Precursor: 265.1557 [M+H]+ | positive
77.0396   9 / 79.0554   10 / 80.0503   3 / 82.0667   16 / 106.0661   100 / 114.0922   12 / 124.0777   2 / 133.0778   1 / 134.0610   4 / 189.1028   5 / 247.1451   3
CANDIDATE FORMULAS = C7H20N8OS (+1.3 ppm), C14H20N2O3 (+3.9 ppm), C12H22F2N2S (+4.7 ppm), C11H24N2O3S (-8.9 ppm); 13 CHNOPSFCl formulas within 10 ppm
FORMULA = C14H20N2O3
PRECURSOR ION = C14H21N2O3+
SMILES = CCc1ccnc(C(=O)N2CC(OC)CC2CO)c1
INSTRUMENT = Bruker timsTOF Pro 2
COLLISION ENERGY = 40 eV
